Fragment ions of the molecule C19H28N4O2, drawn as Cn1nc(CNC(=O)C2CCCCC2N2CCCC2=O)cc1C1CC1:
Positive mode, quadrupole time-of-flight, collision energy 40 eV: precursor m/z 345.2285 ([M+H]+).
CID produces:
- ABUNDANT (> 30 %): 109.0657 [C7H9O+]
- LESS ABUNDANT (5–30 %): 81.0702 [C6H9+],86.0604 [C4H8NO+],135.0925 [C8H11N2+],194.1182 [C11H16NO2+]
- LOW ABUNDANCE (≤ 5 %): 79.0544 [C6H7+]
CCS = 182.2
